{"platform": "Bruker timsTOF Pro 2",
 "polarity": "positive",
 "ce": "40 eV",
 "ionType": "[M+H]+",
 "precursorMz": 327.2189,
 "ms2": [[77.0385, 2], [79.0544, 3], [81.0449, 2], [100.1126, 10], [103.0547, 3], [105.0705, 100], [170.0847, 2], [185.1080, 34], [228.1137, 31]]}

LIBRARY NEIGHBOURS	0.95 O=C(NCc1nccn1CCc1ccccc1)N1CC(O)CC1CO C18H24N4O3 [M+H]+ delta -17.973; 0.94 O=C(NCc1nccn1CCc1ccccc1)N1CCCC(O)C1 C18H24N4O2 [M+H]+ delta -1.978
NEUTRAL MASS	326.2107
CANDIDATE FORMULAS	C11H28ClFN8 (+2.1 ppm), C19H26N4O (+2.9 ppm), C18H30O5 (+7.0 ppm), C16H30N4OS (-7.4 ppm); 19 CHNOPSFCl formulas within 10 ppm
FORMULA	C19H26N4O
FRAGMENTS	228.1137 C13H14N3O+, 185.1080 C12H13N2+, 105.0705 C8H9+, 103.0547 C8H7+, 100.1126 C6H14N+, 79.0544 C6H7+
GROUPS	urea; benzene ring; imidazole
SMILES	O=C(NCc1nccn1CCc1ccccc1)N1CCCCCC1
